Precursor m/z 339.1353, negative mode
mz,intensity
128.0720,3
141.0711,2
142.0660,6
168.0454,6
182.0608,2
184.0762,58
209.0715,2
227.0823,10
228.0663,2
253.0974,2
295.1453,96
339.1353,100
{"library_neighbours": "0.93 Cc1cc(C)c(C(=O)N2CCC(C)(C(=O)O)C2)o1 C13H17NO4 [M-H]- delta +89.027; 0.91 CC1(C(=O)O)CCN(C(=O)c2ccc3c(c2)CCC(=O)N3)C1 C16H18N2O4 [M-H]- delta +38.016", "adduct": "[M-H]-", "candidate_formulas": "C19H20N2O4 (+0.8 ppm), C17H22F2N2OS (+1.4 ppm), C16H27ClF2OS (-4.0 ppm), C14H26FO6P (-7.4 ppm); 64 CHNOPSFCl formulas within 10 ppm", "formula": "C19H20N2O4", "smiles": "Cc1[nH]c(=O)c(C(=O)N2CCCC(C(=O)O)C2)cc1-c1ccccc1", "instrument": "Bruker timsTOF Pro 2", "collision_energy": "stepped 20/40/60 eV", "ccs": "185.6"}
